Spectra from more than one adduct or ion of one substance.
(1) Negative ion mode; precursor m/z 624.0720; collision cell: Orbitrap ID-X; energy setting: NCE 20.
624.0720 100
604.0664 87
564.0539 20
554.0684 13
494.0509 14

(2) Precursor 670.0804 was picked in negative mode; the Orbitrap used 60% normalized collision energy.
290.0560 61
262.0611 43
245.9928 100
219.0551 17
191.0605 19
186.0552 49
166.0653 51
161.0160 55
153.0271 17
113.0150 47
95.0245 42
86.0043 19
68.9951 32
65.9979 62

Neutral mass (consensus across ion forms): 625.0793 from 624.0720 as [M-H]-, 625.0822 from 670.0804 as [M+HCOO]-
formula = C26H17ClF9N3O3
fragments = from the [M+HCOO]- precursor, 95.0245 C4H3N2O-; 86.0043 C3HFNO-; 68.9951 CF3-; 65.9979 C3NO-
smiles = O=C(CNC(=O)c1ccc(C2=NOC(c3cc(Cl)cc(C(F)(F)F)c3)(C(F)(F)F)C2)c2ccccc12)NCC(F)(F)F
name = Afoxolaner
